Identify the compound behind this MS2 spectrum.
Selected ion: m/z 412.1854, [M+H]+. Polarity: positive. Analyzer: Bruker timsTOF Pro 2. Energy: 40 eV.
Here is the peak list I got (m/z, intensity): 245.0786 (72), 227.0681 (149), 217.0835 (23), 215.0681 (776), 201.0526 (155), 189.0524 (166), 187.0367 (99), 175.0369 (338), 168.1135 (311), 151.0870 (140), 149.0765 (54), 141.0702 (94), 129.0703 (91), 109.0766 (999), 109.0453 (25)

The [M+H]+ assignment implies a neutral mass of 412.1854 - 1.0073 = 411.1781 Da.
Accurate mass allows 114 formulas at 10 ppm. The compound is C20H24F3N3O3 (+2.8 ppm, 9 rings plus double bonds).
Here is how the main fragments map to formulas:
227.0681 C12H10F3O+, loss of C8H15N3O2
215.0681 C11H10F3O+, loss of C9H15N3O2
201.0526 C10H8F3O+, loss of C10H17N3O2
189.0524 C9H8F3O+, loss of C11H17N3O2
187.0367 C9H6F3O+, loss of C11H19N3O2
175.0369 C8H6F3O+, loss of C12H19N3O2
168.1135 C8H14N3O+, loss of C12H11F3O2
151.0870 C8H11N2O+, loss of C12H14F3NO2
141.0702 C11H9+, loss of C9H16F3N3O3
Fragments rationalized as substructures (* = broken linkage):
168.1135 *NC(=O)CCc1cn(C)nc1C
151.0870 *C(=O)CCc1cn(C)nc1C
ID: Cc1nn(C)cc1CCC(=O)NC1(c2cccc(OC(F)(F)F)c2)CCOCC1  FORMULA: C20H24F3N3O3
